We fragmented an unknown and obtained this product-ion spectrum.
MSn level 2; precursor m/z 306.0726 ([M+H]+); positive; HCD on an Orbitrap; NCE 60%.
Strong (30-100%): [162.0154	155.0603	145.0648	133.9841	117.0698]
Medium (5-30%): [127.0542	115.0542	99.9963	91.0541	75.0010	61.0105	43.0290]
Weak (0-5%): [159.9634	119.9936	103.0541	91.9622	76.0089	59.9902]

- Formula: C14H15N3OS2
- Any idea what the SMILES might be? CCSc1nnc(NC(=O)C2CC2c2ccccc2)s1
- Identify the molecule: N-[5-(ethylsulfanyl)-1,3,4-thiadiazol-2-yl]-2-phenylcyclopropanecarboxamide
